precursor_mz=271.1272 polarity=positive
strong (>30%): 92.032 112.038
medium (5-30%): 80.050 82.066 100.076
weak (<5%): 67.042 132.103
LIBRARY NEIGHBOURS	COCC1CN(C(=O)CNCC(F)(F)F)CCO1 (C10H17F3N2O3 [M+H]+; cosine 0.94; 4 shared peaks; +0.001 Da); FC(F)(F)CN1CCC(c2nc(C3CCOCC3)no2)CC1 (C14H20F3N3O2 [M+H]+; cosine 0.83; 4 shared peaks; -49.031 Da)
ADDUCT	[M+H]+
NEUTRAL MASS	270.1191
CANDIDATE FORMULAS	C12H21ClF2O2 (+0.4 ppm), C10H17F3N2O3 (+2.9 ppm), C15H23ClS (-3.6 ppm), C10H20F2N2O2S (-5.3 ppm), C13H22N2S2 (-9.3 ppm); 21 CHNOPSFCl formulas within 10 ppm
FORMULA	C10H17F3N2O3
FRAGMENTS	112.038 C3H5F3N+, 100.076 C5H10NO+, 92.032 C3H4F2N+, 82.066 C5H8N+
RDBE	2
SMILES	COC1CC(CO)N(C(=O)CNCC(F)(F)F)C1
NAME	1-[(2S,4R)-2-(hydroxymethyl)-4-methoxypyrrolidin-1-yl]-2-[(2,2,2-trifluoroethyl)amino]ethan-1-one
INSTRUMENT	Bruker timsTOF Pro 2
COLLISION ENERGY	60 eV
CCS	153.5
